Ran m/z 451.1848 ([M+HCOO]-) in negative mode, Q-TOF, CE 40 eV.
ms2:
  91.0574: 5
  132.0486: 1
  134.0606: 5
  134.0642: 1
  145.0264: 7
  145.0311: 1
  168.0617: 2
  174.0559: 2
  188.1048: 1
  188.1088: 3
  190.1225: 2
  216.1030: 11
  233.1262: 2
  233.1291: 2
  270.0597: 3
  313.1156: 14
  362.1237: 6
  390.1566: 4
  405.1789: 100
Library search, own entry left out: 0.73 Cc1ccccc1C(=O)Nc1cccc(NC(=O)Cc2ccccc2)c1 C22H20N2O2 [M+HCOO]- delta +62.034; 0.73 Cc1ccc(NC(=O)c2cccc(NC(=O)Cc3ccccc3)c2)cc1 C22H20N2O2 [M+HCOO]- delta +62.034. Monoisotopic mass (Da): 406.1868. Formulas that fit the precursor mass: C22H25F3N2O2 (-0.5 ppm), C25H27FN2S (-3.2 ppm), C18H32Cl2N4O2 (-8.9 ppm); 116 CHNOPSFCl formulas within 10 ppm. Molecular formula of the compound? C22H25F3N2O2. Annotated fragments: 405.1789 C22H24F3N2O2-; 313.1156 C18H15F2N2O-; 216.1030 C13H14NO2-. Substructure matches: amide, benzene ring, trifluoromethyl. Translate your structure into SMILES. Cc1ccccc1C(=O)NC(C(=O)NC(C)c1cccc(C(F)(F)F)c1)C(C)C. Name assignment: 3-methyl-2-[(2-methylphenyl)formamido]-N-{1-[3-(trifluoromethyl)phenyl]ethyl}butanamide.
